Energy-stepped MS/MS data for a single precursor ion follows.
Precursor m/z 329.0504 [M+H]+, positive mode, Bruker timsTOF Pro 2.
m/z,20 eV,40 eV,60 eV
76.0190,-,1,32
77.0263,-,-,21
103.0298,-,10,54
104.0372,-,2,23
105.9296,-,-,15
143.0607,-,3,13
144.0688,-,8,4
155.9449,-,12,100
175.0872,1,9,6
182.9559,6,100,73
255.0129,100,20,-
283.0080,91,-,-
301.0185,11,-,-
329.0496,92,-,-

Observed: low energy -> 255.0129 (C10H12BrN2O+) base peak; high energy -> 155.9449 (C5H3BrN+) base peak.
Which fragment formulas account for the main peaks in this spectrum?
301.0185 C11H14BrN2O3+; 283.0080 C11H12BrN2O2+; 255.0129 C10H12BrN2O+; 182.9559 C6H4BrN2+; 155.9449 C5H3BrN+; 143.0607 C9H7N2+
Candidate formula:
C13H17BrN2O3
What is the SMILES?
CCOC(=O)c1nc(N2CC(C)(OC)C2)ccc1Br
